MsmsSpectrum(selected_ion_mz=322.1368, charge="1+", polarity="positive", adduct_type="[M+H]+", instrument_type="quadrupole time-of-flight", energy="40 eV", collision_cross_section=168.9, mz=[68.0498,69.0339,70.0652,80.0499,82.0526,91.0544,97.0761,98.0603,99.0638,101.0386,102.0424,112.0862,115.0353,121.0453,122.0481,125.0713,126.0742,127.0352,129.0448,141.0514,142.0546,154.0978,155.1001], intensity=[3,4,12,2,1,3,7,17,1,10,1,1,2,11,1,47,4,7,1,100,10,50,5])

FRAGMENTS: 154.0978 C7H12N3O+; 141.0514 C8H7F2+; 125.0713 C6H9N2O+
DIAGNOSTIC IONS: 91.0544 = benzyl/tropylium; 70.0652 = pyrrolinium (proline/pyrrolidine immonium)
FORMULA: C16H17F2N3O2
SMILES: Cc1noc(C2CCN(C(=O)CCc3cccc(F)c3F)C2)n1
